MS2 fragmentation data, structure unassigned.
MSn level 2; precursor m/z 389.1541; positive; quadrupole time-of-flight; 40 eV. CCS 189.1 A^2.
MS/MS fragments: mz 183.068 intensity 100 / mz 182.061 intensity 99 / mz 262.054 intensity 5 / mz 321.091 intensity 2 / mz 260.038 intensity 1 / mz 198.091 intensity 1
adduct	[M+H]+
neutral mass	388.1457
fragments	262.054 C13H12NO3S+, 182.061 C12H8NO+
formula	C20H24N2O4S
smiles	CS(=O)(=O)c1cccc(Oc2ncccc2CNC2COC3(CCC3)C2)c1
name	N-{[2-(3-methanesulfonylphenoxy)pyridin-3-yl]methyl}-5-oxaspiro[3.4]octan-7-amine
